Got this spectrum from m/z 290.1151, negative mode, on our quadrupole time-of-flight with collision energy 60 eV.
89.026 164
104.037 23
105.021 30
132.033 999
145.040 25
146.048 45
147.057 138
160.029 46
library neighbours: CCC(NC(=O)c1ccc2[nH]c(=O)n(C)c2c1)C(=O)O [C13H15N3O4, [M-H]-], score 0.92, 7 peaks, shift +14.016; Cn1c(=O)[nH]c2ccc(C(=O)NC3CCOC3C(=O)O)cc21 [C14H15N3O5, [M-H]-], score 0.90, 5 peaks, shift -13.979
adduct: [M-H]-
candidate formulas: C14H17N3O4 (+1.6 ppm), C9H18ClN7O2 (+4.6 ppm), C9H17F4N3O3 (+6.1 ppm); 24 CHNOPSFCl formulas within 10 ppm
formula: C14H17N3O4
rdbe: 8
smiles: CC(C)C(NC(=O)c1ccc2[nH]c(=O)n(C)c2c1)C(=O)O
name: (2R)-3-methyl-2-[(3-methyl-2-oxo-2,3-dihydro-1H-1,3-benzodiazol-5-yl)formamido]butanoic acid
